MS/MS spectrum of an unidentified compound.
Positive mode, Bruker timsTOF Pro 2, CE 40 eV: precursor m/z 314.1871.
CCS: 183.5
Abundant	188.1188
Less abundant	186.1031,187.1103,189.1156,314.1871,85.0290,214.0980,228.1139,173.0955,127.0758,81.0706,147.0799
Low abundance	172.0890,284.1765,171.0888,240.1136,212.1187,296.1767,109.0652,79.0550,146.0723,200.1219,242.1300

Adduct [M+H]+ -> M = 314.1871 - 1.0073 = 313.1798 Da
Mass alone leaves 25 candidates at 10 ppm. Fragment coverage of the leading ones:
C9H25FN7O2P +2.2 ppm, 91%
C18H23N3O2 +2.5 ppm, 98%
C8H21F2N9O2 +3.8 ppm, 86%
C11H20FN9O +7.5 ppm, 81%
Record: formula C18H23N3O2; mass accuracy +2.5 ppm; RDBE 9; chosen by fragment support.
Going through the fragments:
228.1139 C13H14N3O+, loss of C5H10O
214.0980 C12H12N3O+, loss of C6H12O
188.1188 C11H14N3+, loss of C7H10O2
186.1031 C11H12N3+, loss of C7H12O2
127.0758 C7H11O2+, loss of C11H13N3
85.0290 C4H5O2+, loss of C14H19N3
81.0706 C6H9+, loss of C12H15N3O2
Putative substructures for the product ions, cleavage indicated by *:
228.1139 *CC(=O)Nc1ccc2c(c1)nc(C1CC1)n2C
214.0980 *C(=O)Nc1ccc2c(c1)nc(C1CC1)n2C
188.1188 *Nc1ccc2c(c1)nc(C1CC1)n2C
186.1031 *Nc1ccc2c(c1)nc(C1CC1)n2C
Taken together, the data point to O=C(CCC1CCCO1)Nc1ccc2c(c1)nc(C1CC1)n2C (C18H23N3O2).
